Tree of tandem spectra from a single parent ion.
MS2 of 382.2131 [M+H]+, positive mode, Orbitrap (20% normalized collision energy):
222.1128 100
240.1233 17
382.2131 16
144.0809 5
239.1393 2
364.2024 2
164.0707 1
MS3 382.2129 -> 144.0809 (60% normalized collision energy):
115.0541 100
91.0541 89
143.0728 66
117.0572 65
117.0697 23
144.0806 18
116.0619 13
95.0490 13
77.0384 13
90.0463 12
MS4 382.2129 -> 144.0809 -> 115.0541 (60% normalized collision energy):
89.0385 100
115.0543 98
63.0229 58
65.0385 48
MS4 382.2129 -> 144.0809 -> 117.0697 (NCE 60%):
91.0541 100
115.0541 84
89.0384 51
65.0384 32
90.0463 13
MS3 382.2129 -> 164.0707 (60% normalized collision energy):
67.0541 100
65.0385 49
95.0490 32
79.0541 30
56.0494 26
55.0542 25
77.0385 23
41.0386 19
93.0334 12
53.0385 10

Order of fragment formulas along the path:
C22H28N3O3+ -(C12H18N2O3)-> C10H10N+ -(CH3N)-> C9H7+
C22H28N3O3+ -(C12H18N2O3)-> C10H10N+ -(CHN)-> C9H9+
C22H28N3O3+ -(C13H18N2O)-> C9H10NO2+
Formula	C22H27N3O3
Smiles	COCCCn1c(C)cc(C)c(C(=O)NCCc2c[nH]c3ccccc23)c1=O
